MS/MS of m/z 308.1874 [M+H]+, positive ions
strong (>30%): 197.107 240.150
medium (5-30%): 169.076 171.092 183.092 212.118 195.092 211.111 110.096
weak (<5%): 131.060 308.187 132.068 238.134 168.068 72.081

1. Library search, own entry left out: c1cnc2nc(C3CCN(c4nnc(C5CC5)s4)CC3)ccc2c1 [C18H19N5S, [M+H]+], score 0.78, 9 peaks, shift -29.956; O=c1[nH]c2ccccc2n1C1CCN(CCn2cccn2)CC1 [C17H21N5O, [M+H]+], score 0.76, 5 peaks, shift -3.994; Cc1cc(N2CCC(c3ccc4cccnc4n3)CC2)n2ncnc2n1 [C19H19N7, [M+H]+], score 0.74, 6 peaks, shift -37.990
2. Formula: C18H21N5
3. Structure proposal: c1cnc2nc(C3CCN(CCn4cccn4)CC3)ccc2c1
4. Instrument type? Orbitrap ID-X
5. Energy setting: NCE 45%
